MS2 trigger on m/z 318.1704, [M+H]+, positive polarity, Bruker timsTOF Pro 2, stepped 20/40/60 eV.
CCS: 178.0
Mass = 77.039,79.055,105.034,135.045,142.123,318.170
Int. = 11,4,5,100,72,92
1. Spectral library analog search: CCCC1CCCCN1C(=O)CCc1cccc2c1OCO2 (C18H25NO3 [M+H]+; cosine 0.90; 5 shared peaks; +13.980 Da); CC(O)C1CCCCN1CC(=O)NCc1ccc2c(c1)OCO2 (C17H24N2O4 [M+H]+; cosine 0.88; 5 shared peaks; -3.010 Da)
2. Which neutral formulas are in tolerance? C10H25ClFN5O3 (+0.4 ppm), C18H23NO4 (+1.3 ppm), C13H26F3NO2S (-1.6 ppm), C18H24ClN3 (-8.7 ppm); 26 CHNOPSFCl formulas within 10 ppm
3. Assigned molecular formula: C18H23NO4
4. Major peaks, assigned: 142.123 C8H16NO+, 135.045 C8H7O2+, 105.034 C7H5O+, 79.055 C6H7+, 77.039 C6H5+
5. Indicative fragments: 135.045 = methylenedioxybenzyl or methoxybenzoyl; 77.039 = phenyl
6. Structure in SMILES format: O=C(CCc1ccc2c(c1)OCO2)N1CCC2(CCOCC2)C1
7. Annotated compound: 3-(1,3-dioxaindan-5-yl)-1-{8-oxa-2-azaspiro[4.5]decan-2-yl}propan-1-one
